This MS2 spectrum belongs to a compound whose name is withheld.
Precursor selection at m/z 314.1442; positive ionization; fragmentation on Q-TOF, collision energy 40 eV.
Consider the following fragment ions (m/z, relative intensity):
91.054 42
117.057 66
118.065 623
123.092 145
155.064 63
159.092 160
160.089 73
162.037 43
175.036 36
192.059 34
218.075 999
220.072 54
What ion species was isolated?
[M+H]+
Candidate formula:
C16H19N5S
In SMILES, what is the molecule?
Cc1ccc(-c2nnc(SCCn3nc(C)cc3C)[nH]2)cc1
